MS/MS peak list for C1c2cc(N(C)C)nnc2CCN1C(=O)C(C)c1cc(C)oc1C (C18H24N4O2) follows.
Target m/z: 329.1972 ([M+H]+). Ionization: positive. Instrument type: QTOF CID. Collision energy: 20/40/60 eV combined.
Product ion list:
329.198 999 C18H25N4O2+
177.113 302 C9H13N4+
205.109 239 C10H13N4O+
123.081 195 C8H11O+
179.129 85 C9H15N4+
134.073 60 C7H8N3+
176.106 55 C11H14NO+
151.110 48
161.079 29
150.103 23 C8H12N3+
91.054 21 C7H7+
106.065 20 C7H8N+
